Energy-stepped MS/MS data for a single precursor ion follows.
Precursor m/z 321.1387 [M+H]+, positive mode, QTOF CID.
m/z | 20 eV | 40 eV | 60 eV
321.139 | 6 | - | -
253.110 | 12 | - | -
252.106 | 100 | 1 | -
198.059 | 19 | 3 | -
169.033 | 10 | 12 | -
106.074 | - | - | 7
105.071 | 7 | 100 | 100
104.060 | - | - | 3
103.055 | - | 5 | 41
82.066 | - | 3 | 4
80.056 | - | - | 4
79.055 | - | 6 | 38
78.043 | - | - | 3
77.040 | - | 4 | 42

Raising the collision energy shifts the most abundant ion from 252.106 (C13H18NO2S+) to 105.071 (C8H9+).
Determine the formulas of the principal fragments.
252.106 C13H18NO2S+, 198.059 C9H12NO2S+, 169.033 C8H9O2S+, 105.071 C8H9+, 103.055 C8H7+, 77.040 C6H5+
MolecularFormula:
C15H20N4O2S
Which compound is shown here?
1-(2,5-dimethylbenzenesulfonyl)-3-(1H-1,2,3-triazol-1-yl)piperidine
Give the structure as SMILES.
c1c(C)ccc(C)c1S(=O)(=O)N1CCCC(n2ccnn2)C1
